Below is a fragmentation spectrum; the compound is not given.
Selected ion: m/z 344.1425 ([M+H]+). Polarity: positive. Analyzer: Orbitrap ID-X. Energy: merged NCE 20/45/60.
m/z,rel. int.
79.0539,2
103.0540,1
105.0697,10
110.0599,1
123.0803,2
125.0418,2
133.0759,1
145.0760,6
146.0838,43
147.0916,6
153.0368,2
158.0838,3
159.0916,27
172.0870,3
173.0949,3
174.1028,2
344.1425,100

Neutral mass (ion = [M+H]+): 344.1425 - 1.0073 = 343.1352 Da.
The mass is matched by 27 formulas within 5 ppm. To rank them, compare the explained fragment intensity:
C18H21N3O2S -0.7 ppm, 100%
C11H18FN9OS +3.8 ppm, 100%
C15H22FN3O3S -4.0 ppm, 100%
Candidate C18H21N3O2S preferred (-0.7 ppm, RDBE 10); candidates such as C11H18FN9OS achieve the same coverage only with more heteroatom kinds.
Working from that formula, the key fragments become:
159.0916 C10H11N2+, loss of C8H11NO2S
147.0916 C9H11N2+, loss of C9H11NO2S
146.0838 C9H10N2+, loss of C9H12NO2S
145.0760 C9H9N2+, loss of C9H13NO2S
105.0697 C8H9+, loss of C10H13N3O2S
Parts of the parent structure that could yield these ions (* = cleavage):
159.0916 *CCc1cn2cccc(C)c2n1
147.0916 *Cc1cn2cccc(C)c2n1
146.0838 *Cc1cn2cccc(C)c2n1
145.0760 *Cc1cn2cccc(C)c2n1
Taken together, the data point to Cc1ccc(S(=O)(=O)NCCc2cn3cccc(C)c3n2)c(C)c1 (C18H21N3O2S).
